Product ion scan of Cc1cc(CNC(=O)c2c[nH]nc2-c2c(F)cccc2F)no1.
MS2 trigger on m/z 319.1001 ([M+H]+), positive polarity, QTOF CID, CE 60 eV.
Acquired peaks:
s (30-100%): 207.037 / 180.026 / 152.031 / 151.036
m (5-30%): 164.032 / 140.031 / 132.025 / 131.029 / 125.020 / 101.020
w (0-5%): 148.030 / 120.025 / 114.028
